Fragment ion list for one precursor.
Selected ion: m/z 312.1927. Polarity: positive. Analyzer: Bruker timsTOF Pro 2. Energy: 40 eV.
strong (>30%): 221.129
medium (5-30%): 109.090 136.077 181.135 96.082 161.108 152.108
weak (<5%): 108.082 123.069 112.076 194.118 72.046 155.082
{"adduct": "[M+H]+", "formula": "C15H25N3O4", "smiles": "COCc1cc(CN2CCCC(O)(CC(=O)N(C)C)C2)no1"}
